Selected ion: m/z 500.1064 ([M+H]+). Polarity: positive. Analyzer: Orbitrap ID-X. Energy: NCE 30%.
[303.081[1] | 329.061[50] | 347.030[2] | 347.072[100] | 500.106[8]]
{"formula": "C24H20Cl2FN5O2", "precursor_ion": "C24H21Cl2FN5O2+", "class": "Organic acids and derivatives > Carboxylic acids and derivatives > Carboxylic acid derivatives", "smiles": "Cc1cnc(Nc2ccc(F)cc2Cl)nc1-c1c[nH]c(C(=O)NC(CO)c2cccc(Cl)c2)c1", "name": "VX-11e"}
